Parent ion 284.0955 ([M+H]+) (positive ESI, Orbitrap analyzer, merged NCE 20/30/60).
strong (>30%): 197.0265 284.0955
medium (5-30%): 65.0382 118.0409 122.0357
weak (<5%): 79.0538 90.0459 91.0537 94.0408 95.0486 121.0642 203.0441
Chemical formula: C13H17NO4S. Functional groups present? amide; benzene ring. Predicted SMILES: Cc1ccc(C(=O)NC2CCOC2)cc1S(C)(=O)=O.
